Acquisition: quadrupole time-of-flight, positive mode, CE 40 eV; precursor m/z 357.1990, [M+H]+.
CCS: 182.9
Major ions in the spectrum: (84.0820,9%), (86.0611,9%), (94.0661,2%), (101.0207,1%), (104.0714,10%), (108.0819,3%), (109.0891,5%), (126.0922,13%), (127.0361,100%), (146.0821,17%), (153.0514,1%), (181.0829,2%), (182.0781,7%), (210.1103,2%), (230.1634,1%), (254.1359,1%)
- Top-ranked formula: C18H26F2N2O3
- Which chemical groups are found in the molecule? amide; tertiary amine; benzene ring; morpholine; aryl fluoride
- 2D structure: c1(CN2CC(COCC(=O)N(C)C)OC(C)(C)C2)ccc(F)c(F)c1
